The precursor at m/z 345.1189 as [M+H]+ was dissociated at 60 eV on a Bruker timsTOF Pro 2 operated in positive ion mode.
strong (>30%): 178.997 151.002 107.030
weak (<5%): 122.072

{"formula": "C17H17FN4OS", "smiles": "CC(C)c1nnc2n1CCN(C(=O)c1cc3c(F)cccc3s1)C2"}
